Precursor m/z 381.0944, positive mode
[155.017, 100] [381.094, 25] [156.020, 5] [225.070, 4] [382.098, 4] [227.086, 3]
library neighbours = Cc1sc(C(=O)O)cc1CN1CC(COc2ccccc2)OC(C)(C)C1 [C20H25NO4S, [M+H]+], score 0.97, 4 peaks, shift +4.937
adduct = [M+H]+
candidate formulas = C17H24Cl2FO2P (-1.0 ppm), C17H20N2O4S2 (+1.8 ppm), C15H17FN6OS2 (-4.8 ppm), C17H15ClF2N4O2 (+5.2 ppm); 176 CHNOPSFCl formulas within 10 ppm
formula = C17H20N2O4S2
precursor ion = C17H21N2O4S2+
fragments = 225.070 C10H13N2O2S+; 155.017 C7H7O2S+
groups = carboxylic acid; tertiary amine; sulfonamide; benzene ring; piperazine; thiophene
smiles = Cc1sc(C(=O)O)cc1CN1CCN(S(=O)(=O)c2ccccc2)CC1
instrument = Bruker timsTOF Pro 2
collision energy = 20 eV
ccs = 187.4
